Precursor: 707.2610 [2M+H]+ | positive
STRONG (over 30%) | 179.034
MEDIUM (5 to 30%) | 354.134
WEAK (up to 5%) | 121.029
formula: C20H19NO5
fragments: 354.134 C20H20NO5+, 179.034 C9H7O4+
groups: carboxylic acid, amide, benzene ring, pyrrolidine
smiles: O=C(O)COc1ccc(C(=O)N2CCC3(C2)OCc2ccccc23)cc1
instrument: Bruker timsTOF Pro 2
collision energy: 60 eV
ccs: 258.4
